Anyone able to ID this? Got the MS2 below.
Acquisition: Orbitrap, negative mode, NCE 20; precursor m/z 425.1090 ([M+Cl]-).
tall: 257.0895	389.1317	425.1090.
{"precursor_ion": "C15H18ClN8O5-", "neutral_losses": "ClH (hydrogen chloride) to 389.1317", "formula": "C15H18N8O5", "rdbe": "11", "name": "Regadenoson", "smiles": "CNC(=O)c1cnn(-c2nc(N)c3ncn(C4OC(CO)C(O)C4O)c3n2)c1"}
